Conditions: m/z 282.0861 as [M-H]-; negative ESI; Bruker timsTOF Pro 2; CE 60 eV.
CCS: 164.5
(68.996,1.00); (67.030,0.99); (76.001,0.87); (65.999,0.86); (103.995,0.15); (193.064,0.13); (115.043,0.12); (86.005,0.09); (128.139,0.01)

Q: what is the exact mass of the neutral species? 283.0932. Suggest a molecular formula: C13H12F3N3O. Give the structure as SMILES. O=C(NCC(F)(F)F)c1ccc(Cn2cccn2)cc1. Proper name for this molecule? 4-[(1H-pyrazol-1-yl)methyl]-N-(2,2,2-trifluoroethyl)benzamide.
